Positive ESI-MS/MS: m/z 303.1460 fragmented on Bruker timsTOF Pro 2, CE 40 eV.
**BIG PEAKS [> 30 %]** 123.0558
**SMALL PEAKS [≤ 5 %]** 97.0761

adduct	[M+H]+
neutral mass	302.1379
candidate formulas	C15H18N4O3 (+2.8 ppm), C13H15FN8 (-5.5 ppm), C10H24FN2O5P (-6.5 ppm), C12H24F2O4S (+7.9 ppm); 31 CHNOPSFCl formulas within 10 ppm
formula	C15H18N4O3
fragments	123.0558 C6H7N2O+
groups	amide, methoxy, benzene ring, pyrazole
smiles	COc1ccc(NC(C)=O)cc1NC(=O)c1cnn(C)c1C
name	N-(5-acetamido-2-methoxyphenyl)-1,5-dimethyl-1H-pyrazole-4-carboxamide
